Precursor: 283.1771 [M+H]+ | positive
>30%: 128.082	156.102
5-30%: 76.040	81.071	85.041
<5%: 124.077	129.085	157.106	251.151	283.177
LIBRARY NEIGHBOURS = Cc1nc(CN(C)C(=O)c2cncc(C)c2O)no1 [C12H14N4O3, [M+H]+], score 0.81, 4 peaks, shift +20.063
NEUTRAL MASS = 282.1692
CANDIDATE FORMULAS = C10H23FN4O4 (-1.8 ppm), C13H22N4O3 (+2.2 ppm), C11H24F2N4S (+3.0 ppm), C13H25ClF2N2 (+8.5 ppm); 11 CHNOPSFCl formulas within 10 ppm
FORMULA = C13H22N4O3
FRAGMENTS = 156.102 C8H14NO2+, 128.082 C5H10N3O+, 124.077 C7H10NO+, 85.041 C3H5N2O+, 81.071 C6H9+
SMILES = COC1CCCC(NC(=O)N(C)Cc2nc(C)no2)C1
INSTRUMENT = Bruker timsTOF Pro 2
COLLISION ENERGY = 20 eV
CCS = 166.3
